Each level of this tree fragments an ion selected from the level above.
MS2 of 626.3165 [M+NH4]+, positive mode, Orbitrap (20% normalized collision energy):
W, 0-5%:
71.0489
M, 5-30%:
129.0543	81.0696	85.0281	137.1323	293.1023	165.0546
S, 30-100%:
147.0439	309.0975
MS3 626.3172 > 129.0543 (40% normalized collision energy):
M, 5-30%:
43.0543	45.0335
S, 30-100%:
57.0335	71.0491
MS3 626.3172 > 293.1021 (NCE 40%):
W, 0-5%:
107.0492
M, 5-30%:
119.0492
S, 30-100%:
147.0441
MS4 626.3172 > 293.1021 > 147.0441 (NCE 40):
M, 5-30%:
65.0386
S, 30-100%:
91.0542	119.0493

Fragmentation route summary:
C31H48NO12+ -(C25H39NO9)-> C6H9O3+
C31H48NO12+ -(C16H31NO6)-> C15H17O6+ -(C6H10O4)-> C9H7O2+
formula: C31H44O12
smiles: CC(C)=CCCC(C)=CCOC1OC(CO)C(OC(=O)C=Cc2ccc(O)cc2)C(OC2OC(C)C(O)C(O)C2O)C1O
name: ligurobustoside C
main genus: Ligustrum
